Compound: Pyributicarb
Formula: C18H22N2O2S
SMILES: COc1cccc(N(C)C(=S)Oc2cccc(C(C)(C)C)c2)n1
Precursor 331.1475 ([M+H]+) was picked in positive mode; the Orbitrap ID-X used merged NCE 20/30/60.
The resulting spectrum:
(181.043,100) [C8H9N2OS+]
(126.055,81)
(190.123,55)
(165.066,33)
(105.070,31) [C8H9+]
(91.054,25)
(151.112,21) [C10H15O+]
(331.147,18) [C18H23N2O2S+]
(161.107,11)
(93.021,10) [C5H3NO+]
(108.044,9) [C6H6NO+]
(57.070,9) [C4H9+]
(162.128,8)
(131.085,4) [C10H11+]
(55.054,4) [C4H7+]
(133.101,3) [C10H13+]
(93.070,3)
(118.078,2) [C9H10+]
(80.049,2) [C5H6N+]
(147.104,2)
